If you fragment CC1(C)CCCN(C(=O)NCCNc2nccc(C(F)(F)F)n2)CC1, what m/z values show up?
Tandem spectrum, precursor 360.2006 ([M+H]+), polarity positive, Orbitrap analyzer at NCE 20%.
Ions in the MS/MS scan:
w, 0-5%: 115.1229
m, 5-30%: 188.1072 197.1648 360.2007
s, 30-100%: 128.1432 154.1225 233.0647
